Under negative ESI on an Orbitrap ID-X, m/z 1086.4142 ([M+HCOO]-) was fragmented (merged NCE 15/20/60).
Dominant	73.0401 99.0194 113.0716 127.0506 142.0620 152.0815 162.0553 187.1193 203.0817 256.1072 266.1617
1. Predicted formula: C45H63N13O12S2
2. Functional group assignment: amide; lactam; phenol; primary amine; benzene ring; pyrrolidine
3. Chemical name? Ornipressin
4. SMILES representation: NCCCC(NC(=O)C1CCCN1C(=O)C1CSSCC(N)C(=O)NC(Cc2ccc(O)cc2)C(=O)NC(Cc2ccccc2)C(=O)NC(CCC(N)=O)C(=O)NC(CC(N)=O)C(=O)N1)C(=O)NCC(N)=O
